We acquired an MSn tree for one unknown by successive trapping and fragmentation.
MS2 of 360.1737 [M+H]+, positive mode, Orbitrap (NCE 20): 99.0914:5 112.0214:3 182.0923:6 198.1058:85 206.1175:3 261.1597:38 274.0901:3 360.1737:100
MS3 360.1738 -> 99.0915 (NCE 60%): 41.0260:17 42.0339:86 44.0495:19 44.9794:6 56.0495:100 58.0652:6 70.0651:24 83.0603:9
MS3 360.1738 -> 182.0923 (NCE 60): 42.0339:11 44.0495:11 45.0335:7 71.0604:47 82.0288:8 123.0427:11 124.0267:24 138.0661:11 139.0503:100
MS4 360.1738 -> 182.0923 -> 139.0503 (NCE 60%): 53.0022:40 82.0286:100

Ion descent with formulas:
C19H26N3O2S+ -(C14H15NO2S)-> C5H11N2+
FORMULA: C19H25N3O2S
SMILES: CCOc1ccc(CC(=O)N2CCN(Cc3nc(C)cs3)CC2)cc1
